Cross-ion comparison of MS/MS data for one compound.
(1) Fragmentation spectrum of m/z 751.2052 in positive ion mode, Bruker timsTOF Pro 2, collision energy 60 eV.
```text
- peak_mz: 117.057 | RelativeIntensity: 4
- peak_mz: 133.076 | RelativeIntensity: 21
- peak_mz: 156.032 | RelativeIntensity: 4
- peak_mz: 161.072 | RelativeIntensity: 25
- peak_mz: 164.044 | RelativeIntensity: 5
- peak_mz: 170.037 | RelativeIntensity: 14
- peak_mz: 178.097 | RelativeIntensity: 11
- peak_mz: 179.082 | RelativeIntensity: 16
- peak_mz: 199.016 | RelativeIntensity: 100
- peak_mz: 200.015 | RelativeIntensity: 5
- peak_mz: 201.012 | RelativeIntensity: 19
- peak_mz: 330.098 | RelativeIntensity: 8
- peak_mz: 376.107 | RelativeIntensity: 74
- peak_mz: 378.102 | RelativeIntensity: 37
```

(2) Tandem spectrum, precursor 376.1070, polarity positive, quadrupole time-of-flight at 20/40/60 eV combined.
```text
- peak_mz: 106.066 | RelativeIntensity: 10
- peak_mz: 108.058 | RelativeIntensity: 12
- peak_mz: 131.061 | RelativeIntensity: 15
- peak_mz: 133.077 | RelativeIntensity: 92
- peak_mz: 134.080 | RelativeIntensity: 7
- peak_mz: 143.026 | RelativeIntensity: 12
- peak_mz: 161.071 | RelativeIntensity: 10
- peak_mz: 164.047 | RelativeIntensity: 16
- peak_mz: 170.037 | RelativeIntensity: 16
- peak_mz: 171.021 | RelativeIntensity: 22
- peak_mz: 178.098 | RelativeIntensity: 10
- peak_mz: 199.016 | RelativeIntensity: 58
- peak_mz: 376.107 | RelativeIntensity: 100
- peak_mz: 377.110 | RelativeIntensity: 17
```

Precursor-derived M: 375.0990 from 751.2052 as [2M+H]+; 375.0997 from 376.1070 as [M+H]+.
FORMULA: C18H18ClN3O4
FRAGMENTS: from the [2M+H]+ precursor, 199.016 C9H8ClO3+, 178.097 C9H12N3O+, 170.037 C8H9ClNO+, 161.072 C9H9N2O+, 133.076 C8H9N2+
SMILES: COc1ccc(C(NC(=O)C2CCc3ncncc3C2)C(=O)O)cc1Cl
